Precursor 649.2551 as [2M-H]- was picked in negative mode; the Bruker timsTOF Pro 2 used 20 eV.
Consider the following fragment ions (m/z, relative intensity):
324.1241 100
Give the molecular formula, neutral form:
C19H19NO4
